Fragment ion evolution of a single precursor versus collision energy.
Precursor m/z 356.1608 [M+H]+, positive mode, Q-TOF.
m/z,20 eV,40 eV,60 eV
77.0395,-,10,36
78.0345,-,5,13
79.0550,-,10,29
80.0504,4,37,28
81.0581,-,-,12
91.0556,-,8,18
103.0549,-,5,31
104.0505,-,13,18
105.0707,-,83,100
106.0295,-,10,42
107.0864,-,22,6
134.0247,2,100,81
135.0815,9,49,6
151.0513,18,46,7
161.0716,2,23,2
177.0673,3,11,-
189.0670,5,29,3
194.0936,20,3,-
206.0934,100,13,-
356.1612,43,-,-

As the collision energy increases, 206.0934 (C10H12N3O2+) gives way to 105.0707 (C8H9+) as the dominant ion.
Formula: C19H21N3O4
Smiles: Cc1ccc(OCC(=O)N2CC3CC2C3c2ocnc2C(N)=O)cc1C
